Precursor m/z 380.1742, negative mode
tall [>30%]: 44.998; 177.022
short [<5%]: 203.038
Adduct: [M+HCOO]-
Formula: C18H26ClN3O
Class: Aminoquinolines and derivatives
Groups: alcohol, tertiary amine, benzene ring, pyridine, aryl chloride
Smiles: n1ccc(NC(C)CCCN(CC)CCO)c2ccc(Cl)cc12
Name: Hydroxychloroquine
Instrument: Orbitrap ID-X
Collision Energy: NCE 60
